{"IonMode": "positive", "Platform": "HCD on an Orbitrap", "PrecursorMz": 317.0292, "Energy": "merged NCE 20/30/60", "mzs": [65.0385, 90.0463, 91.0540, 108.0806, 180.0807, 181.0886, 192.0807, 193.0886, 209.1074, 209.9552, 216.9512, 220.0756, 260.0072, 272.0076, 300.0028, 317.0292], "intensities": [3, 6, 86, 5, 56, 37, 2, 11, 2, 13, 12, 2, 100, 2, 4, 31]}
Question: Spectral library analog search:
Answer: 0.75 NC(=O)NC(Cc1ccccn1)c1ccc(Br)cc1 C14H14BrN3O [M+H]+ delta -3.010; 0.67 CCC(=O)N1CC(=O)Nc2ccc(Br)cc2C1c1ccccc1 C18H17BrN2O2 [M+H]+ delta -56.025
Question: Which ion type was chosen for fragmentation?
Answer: [M+H]+
Question: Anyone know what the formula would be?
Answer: C15H13BrN2O
Question: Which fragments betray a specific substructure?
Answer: 91.0540 = benzyl/tropylium
Question: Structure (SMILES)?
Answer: O=C1CNC(c2ccccc2)c2cc(Br)ccc2N1
